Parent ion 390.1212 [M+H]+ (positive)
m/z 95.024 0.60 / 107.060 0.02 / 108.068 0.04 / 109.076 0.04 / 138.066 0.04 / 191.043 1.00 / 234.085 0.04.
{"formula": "C15H18F3N5O2S", "fragments": "191.043 C7H6F3N2O+; 109.076 C6H9N2+; 95.024 C4H3N2O+", "smiles": "FC(F)(F)CCn1cc(C(=O)N2CCS(=O)CC2c2cnn(C)c2)cn1", "name": "3-(1-methyl-1H-pyrazol-4-yl)-4-[1-(3,3,3-trifluoropropyl)-1H-pyrazole-4-carbonyl]-1lambda4-thiomorpholin-1-one", "instrument": "Bruker timsTOF Pro 2", "collision_energy": "60 eV", "ccs": "191.2"}
